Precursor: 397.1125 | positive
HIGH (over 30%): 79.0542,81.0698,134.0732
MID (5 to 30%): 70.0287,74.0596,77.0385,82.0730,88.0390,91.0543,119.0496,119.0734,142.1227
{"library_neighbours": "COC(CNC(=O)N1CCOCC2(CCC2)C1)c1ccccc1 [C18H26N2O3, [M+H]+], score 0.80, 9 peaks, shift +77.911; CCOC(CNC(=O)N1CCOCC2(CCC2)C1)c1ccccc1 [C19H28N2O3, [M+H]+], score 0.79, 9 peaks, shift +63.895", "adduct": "[M+H]+", "formula": "C18H25BrN2O3", "fragments": "134.0732 C9H10O+; 81.0698 C6H9+; 79.0542 C6H7+", "diagnostic_ions": "91.0543 = benzyl/tropylium, 77.0385 = phenyl", "rdbe": "7", "smiles": "COCC(NC(=O)N1CCOCC2(CCC2)C1)c1cccc(Br)c1", "instrument": "Bruker timsTOF Pro 2", "collision_energy": "60 eV", "ccs": "186.9"}
